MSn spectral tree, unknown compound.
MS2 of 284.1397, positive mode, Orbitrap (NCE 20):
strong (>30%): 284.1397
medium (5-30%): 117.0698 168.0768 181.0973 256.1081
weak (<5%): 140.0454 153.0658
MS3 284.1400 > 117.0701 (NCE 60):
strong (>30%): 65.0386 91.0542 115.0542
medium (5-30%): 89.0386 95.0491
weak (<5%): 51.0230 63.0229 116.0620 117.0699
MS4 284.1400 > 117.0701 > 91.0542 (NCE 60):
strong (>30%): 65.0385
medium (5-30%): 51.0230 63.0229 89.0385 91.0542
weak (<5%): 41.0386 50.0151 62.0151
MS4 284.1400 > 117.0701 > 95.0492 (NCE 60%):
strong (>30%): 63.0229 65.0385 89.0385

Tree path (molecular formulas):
C16H18N3O2+ -(C7H9N3O2)-> C9H9+ -(C2H2)-> C7H7+
{"adduct": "[M+H]+", "formula": "C16H17N3O2", "smiles": "c1(C2(Nc3ncc(C(=O)OCC)cn3)CC2)ccccc1"}
